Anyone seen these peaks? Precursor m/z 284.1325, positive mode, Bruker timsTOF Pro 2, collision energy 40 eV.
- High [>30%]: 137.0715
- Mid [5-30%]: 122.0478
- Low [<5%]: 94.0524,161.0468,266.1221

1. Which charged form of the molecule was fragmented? [M+H]+
2. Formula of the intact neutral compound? C12H15F2N5O
3. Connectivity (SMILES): CC(C)c1cc(C(=O)Nc2cnn(CC(F)F)c2)n[nH]1
